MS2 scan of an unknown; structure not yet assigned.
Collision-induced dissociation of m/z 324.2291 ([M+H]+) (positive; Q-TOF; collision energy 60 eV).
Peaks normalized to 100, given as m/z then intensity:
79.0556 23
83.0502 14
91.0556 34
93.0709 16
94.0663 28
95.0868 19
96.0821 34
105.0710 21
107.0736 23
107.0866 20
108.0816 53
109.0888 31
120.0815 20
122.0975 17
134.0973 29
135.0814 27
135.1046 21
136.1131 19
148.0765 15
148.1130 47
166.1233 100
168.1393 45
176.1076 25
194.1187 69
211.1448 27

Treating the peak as [M+H]+ leaves a neutral of 324.2291 - 1.0073 = 323.2218 Da.
Within 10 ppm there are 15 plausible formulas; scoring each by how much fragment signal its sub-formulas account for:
C17H29N3O3 +2.9 ppm, 97%
C15H26FN7 -4.8 ppm, 72%
C10H26FN9O2 +7.7 ppm, 51%
C22H29NO -9.6 ppm, 85%
The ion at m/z 194.1187 discriminates the candidates: C17H29N3O3 gives C11H16NO2+, while C22H29NO offers no subformula.
Record: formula C17H29N3O3; mass accuracy +2.9 ppm; RDBE 5; chosen by fragment support.
Consistent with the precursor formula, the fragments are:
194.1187 C11H16NO2+, loss of C6H14N2O
168.1393 C10H18NO+, loss of C7H12N2O2
166.1233 C10H16NO+, loss of C7H14N2O2
148.1130 C10H14N+, loss of C7H16N2O3
108.0816 C7H10N+, loss of C10H20N2O3
Fragments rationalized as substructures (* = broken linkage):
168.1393 *CN1CCC(C2OCCC2*)CC1
166.1233 *CN1CCC(C2OCCC2*)CC1
We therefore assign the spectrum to NC(=O)C1CCOC1C1CCN(CC(=O)N2CCCCC2)CC1, a compound of formula C17H29N3O3.
